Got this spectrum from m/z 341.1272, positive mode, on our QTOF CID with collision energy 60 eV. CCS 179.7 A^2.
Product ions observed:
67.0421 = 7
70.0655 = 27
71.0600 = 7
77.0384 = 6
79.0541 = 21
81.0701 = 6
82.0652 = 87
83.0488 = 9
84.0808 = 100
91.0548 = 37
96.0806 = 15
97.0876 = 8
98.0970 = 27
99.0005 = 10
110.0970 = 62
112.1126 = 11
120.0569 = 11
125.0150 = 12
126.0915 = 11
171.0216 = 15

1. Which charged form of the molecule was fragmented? [M+H]+
2. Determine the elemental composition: C16H21ClN2O4
3. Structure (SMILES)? CC(C)C1C(=O)NCCN1CCOc1ccc(C(=O)O)cc1Cl
